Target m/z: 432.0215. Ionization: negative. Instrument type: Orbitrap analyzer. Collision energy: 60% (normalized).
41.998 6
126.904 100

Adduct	[M-H]-
Neutral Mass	433.0287
Formula	C18H16IN3O2
Fragments	41.998 CNO-
Smiles	c1c(Nc2c(C(N)=O)cnc3c(C)cc(I)cc23)cccc1OC
